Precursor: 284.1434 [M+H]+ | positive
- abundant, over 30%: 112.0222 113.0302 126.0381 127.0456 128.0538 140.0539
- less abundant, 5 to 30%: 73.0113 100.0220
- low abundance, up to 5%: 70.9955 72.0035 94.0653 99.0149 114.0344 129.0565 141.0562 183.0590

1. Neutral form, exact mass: 283.1354
2. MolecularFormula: C13H21N3O2S
3. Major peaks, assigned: 140.0539 C7H10NS+, 128.0538 C6H10NS+, 127.0456 C6H9NS+, 126.0381 C6H8NS+, 113.0302 C5H7NS+
4. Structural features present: urea; thiazole
5. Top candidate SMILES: Cc1csc(C(C)CNC(=O)NC2CCOCC2)n1
6. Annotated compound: 3-[2-(4-methyl-1,3-thiazol-2-yl)propyl]-1-(oxan-4-yl)urea
7. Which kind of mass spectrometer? Bruker timsTOF Pro 2
8. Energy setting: 60 eV
9. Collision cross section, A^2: 168.6
